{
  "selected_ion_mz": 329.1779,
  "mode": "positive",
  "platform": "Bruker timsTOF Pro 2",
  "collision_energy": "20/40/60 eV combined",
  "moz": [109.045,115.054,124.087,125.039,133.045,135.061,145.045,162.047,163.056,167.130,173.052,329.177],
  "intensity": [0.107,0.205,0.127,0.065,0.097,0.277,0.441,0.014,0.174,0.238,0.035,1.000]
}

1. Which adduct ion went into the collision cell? [M+H]+
2. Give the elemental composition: C18H21FN4O
3. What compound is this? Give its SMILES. CC(C)c1nnc2n1CCN(C(=O)C1CC1c1ccc(F)cc1)C2
4. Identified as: 7-[2-(4-fluorophenyl)cyclopropanecarbonyl]-3-(propan-2-yl)-5H,6H,7H,8H-[1,2,4]triazolo[4,3-a]pyrazine
